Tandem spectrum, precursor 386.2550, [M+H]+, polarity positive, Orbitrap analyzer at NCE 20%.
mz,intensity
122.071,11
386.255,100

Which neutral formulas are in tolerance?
C21H31N5O2 (-0.1 ppm), C16H34F3N5S (-2.5 ppm), C15H37Cl2N7 (-2.7 ppm), C16H31F4N5O (+3.2 ppm); 16 CHNOPSFCl formulas within 5 ppm
MolecularFormula:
C21H31N5O2
Precursor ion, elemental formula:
C21H32N5O2+
Q: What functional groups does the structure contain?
imide, tertiary amine, piperazine, pyrimidine
Compound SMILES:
C(CCN1CCN(c2ncccn2)CC1)CN1C(=O)CC2(CCCC2)CC1=O
Compound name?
buspirone
